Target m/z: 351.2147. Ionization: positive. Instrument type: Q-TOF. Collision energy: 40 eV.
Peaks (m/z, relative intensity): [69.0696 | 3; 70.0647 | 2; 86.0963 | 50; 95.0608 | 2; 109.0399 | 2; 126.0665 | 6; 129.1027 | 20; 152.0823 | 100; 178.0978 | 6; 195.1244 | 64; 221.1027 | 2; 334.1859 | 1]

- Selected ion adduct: [M+H]+
- State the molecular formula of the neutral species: C16H26N6O3
- Suggested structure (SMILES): COc1ccnc(N2CCN(C(=O)C(NC(N)=O)C(C)(C)C)CC2)n1
